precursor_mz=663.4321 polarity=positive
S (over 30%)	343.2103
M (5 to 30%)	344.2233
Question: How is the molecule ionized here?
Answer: [2M+Na]+
Question: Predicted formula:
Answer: C17H28N4O2
Question: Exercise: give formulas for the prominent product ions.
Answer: 343.2103 C17H28N4NaO2+
Question: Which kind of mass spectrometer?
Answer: Bruker timsTOF Pro 2
Question: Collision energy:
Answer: 60 eV
Question: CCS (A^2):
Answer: 273.9
